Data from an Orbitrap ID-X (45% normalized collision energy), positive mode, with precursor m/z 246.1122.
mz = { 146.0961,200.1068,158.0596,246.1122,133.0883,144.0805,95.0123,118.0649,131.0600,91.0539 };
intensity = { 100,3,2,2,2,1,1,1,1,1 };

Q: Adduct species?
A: [M+H]+
Q: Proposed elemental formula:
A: C14H15NO3
Q: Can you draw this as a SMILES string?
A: O=C(O)C1CC(=O)N(c2ccc3c(c2)CCC3)C1
